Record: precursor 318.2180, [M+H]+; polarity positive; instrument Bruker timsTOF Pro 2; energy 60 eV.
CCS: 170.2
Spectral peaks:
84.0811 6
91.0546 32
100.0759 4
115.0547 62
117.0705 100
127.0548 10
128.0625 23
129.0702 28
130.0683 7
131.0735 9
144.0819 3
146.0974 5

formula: C18H27N3O2
smiles: CN(C)CC1CN(C(=O)Cc2cccc3c2CCNC3)CCO1
name: 1-{2-[(dimethylamino)methyl]morpholin-4-yl}-2-(1,2,3,4-tetrahydroisoquinolin-5-yl)ethan-1-one
